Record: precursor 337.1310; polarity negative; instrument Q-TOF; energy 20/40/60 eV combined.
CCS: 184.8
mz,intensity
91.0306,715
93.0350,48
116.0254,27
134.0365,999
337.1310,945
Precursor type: [M-H]-. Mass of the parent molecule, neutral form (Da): 338.1379. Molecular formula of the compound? C18H18N4O3. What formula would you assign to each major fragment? 134.0365 C6H4N3O-, 93.0350 C6H5O-, 91.0306 C5H3N2-. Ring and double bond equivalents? 12. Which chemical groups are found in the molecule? amide; lactam; nitrile; benzene ring. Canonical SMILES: c1ccccc1OCCN1CC(NC(=O)c2cc(C#N)c[nH]2)CC1=O.
